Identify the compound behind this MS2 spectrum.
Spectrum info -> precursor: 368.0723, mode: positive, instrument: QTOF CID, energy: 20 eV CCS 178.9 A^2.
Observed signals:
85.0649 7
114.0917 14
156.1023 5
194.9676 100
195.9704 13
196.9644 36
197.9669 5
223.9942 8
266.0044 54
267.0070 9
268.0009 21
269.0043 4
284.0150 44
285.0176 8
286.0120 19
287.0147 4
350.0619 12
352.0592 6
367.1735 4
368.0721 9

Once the [M+H]+ adduct is accounted for, M = 368.0723 - 1.0073 = 367.0650 Da.
Within 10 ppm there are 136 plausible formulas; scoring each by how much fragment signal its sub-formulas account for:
C12H15F2N3O6S +0.2 ppm, 79%
C9H20Cl2FN5O3S +0.6 ppm, 82%
C10H24Cl2N3O3PS -0.8 ppm, 75%
C17H18ClNO4S +1.4 ppm, 81%
Fragment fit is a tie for C17H18ClNO4S and C9H20Cl2FN5O3S. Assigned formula C17H18ClNO4S (+1.4 ppm, RDBE 9).
Major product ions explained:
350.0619 C17H17ClNO3S+, loss of water (H2O)
284.0150 C12H11ClNO3S+, loss of C5H8O
266.0044 C12H9ClNO2S+, loss of C5H10O2
194.9676 C9H4ClOS+, loss of C8H15NO3
114.0917 C6H12NO+, loss of C11H7ClO3S
Candidate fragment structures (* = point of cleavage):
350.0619 *C(=O)CCN(C(=O)c1sc2ccccc2c1Cl)C1CCOCC1
284.0150 *N(CCC(=O)O)C(=O)c1sc2ccccc2c1Cl
266.0044 *C(=O)CCN(*)C(=O)c1sc2ccccc2c1Cl
194.9676 *C(=O)c1sc2ccccc2c1Cl
Output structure O=C(O)CCN(C(=O)c1sc2ccccc2c1Cl)C1CCOCC1, formula C17H18ClNO4S.
